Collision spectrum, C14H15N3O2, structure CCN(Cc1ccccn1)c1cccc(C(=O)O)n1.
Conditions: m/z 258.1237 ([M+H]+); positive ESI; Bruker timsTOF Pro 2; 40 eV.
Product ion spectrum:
92.0374 (rel. 37) = C5H4N2+; 92.0499 (rel. 100) = C6H6N+; 93.0574 (rel. 29) = C6H7N+;
105.0454 (rel. 14) = C6H5N2+; 120.0799 (rel. 81) = C8H10N+; 130.0656 (rel. 11);
156.0686 (rel. 30); 157.0764 (rel. 47); 169.0764 (rel. 16) = C11H9N2+;
182.0719 (rel. 12) = C11H8N3+; 183.0795 (rel. 54); 212.1186 (rel. 45) = C13H14N3+
